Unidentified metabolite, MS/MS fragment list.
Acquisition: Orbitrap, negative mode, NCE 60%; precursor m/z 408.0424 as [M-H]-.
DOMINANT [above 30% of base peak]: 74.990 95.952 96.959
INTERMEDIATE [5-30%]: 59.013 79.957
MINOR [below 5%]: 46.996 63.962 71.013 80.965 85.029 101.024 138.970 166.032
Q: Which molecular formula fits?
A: C14H19NO9S2
Q: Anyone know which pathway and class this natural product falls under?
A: Amino acids and Peptides > Amino acid glycosides
Q: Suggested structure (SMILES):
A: O=S(=O)(O)ON=C(Cc1ccccc1)SC1OC(CO)C(O)C(O)C1O
Q: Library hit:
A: Glucotropaeolin
Q: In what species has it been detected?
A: Lepidium sativum, Lepidium meyenii, Vasconcellea chilensis and 22 more
